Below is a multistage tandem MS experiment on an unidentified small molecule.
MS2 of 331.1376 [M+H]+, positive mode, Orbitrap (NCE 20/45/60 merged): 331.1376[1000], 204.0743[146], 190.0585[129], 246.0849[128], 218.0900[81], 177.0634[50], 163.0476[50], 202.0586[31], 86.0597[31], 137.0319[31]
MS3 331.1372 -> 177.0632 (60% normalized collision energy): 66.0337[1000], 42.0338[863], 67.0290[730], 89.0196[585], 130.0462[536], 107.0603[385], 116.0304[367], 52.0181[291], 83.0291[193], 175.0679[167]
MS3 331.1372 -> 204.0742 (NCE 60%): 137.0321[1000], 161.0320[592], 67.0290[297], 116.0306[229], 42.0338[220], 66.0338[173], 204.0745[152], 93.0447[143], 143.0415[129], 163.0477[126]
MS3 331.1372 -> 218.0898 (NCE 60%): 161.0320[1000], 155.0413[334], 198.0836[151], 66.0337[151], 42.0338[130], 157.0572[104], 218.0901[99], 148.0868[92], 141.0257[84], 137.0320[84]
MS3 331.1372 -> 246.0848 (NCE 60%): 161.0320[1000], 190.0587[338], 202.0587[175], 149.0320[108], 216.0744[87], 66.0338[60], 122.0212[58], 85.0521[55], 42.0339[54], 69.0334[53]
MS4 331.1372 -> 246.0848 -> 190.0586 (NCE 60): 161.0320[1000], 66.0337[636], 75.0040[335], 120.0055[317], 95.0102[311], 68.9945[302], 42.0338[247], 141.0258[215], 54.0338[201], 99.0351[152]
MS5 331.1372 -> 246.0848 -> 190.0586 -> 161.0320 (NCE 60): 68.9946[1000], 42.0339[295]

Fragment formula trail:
C14H18F3N4O2+ -(C6H9NO2)-> C8H9F3N3+
C14H18F3N4O2+ -(C5H7NO2)-> C9H11F3N3+
C14H18F3N4O2+ -(C4H7NO)-> C10H11F3N3O+ -(C3H4O)-> C7H7F3N3+ -(CH3N)-> C6H4F3N2+
Best-fit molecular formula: C14H17F3N4O2. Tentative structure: Cc1nc(N2CCOC(C(=O)NC3CC3)C2)cc(C(F)(F)F)n1.
